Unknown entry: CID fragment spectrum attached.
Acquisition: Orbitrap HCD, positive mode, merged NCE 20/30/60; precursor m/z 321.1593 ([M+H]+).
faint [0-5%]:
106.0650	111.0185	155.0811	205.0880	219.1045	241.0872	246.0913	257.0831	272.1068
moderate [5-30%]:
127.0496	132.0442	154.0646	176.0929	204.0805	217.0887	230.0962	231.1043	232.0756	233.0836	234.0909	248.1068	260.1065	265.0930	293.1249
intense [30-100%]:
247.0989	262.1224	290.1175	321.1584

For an [M+H]+ ion, the uncharged species has mass 321.1593 - 1.0073 = 320.1520 Da.
Candidate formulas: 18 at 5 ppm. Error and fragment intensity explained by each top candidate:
C10H18F2N8O2 -0.2 ppm, 88%
C12H24N4O4S +0.6 ppm, 93%
C12H21F5N2O2 -0.9 ppm, 83%
C20H20N2O2 -1.4 ppm, 91%
Rather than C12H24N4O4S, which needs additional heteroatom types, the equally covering C20H20N2O2 is selected (-1.4 ppm, RDBE 12).
Fragment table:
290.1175 C19H16NO2+, loss of methylamine (CH5N)
262.1224 C18H16NO+, loss of C2H5NO
248.1068 C17H14NO+, loss of C3H7NO
247.0989 C17H13NO+, loss of C3H8NO
233.0836 C16H11NO+, loss of C4H10NO
All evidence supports C20H20N2O2 with the connectivity COc1cccc(-c2[nH]c3ccccc3c2C2CCC(=O)N2C)c1.
